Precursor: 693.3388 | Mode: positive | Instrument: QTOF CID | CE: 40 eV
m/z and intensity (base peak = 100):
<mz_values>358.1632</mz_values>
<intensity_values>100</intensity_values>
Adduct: [2M+Na]+
Formula: C19H21N5O
